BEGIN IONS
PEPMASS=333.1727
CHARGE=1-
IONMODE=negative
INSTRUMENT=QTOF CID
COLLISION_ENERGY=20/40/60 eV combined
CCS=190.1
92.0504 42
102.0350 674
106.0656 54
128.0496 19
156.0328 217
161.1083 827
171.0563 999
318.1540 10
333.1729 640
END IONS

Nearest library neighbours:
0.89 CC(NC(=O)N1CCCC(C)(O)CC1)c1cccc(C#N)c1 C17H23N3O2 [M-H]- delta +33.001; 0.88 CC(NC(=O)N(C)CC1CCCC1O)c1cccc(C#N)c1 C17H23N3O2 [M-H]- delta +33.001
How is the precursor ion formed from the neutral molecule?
[M-H]-
What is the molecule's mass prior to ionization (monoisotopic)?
334.1794
Deduce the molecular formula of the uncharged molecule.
C20H22N4O
Double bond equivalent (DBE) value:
12
SMILES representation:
CC(NC(=O)N1CCN(c2ccccc2)CC1)c1ccc(C#N)cc1
